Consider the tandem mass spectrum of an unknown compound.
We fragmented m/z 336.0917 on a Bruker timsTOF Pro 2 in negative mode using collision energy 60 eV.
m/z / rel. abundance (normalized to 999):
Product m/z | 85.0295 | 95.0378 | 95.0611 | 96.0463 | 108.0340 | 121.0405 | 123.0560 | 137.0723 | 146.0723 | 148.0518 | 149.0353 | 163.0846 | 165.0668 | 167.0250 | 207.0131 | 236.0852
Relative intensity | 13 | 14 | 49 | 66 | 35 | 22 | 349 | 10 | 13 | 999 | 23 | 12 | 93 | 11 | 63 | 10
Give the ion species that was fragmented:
[M-H]-
Monoisotopic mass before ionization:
337.0993
Best-matching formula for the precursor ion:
C16H16ClFN3O2-
For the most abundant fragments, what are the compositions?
148.0518 C7H6N3O-, 123.0560 C6H7N2O-, 95.0611 C5H7N2-
Fragment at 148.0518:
C7H6N3O-
Assign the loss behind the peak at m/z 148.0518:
C9H10ClFO
Proposed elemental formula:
C16H17ClFN3O2
Rings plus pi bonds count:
9
Structural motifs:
amide, benzene ring, aryl fluoride, aryl chloride
Canonical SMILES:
Cc1nc(C(=O)NC(C)(C)c2cccc(Cl)c2F)c(=O)[nH]c1C
